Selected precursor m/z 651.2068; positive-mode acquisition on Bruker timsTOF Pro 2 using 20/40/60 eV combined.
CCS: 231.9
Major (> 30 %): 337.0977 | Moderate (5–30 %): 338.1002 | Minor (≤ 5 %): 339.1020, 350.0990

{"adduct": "[2M+Na]+", "formula": "C14H16F2N2O4"}
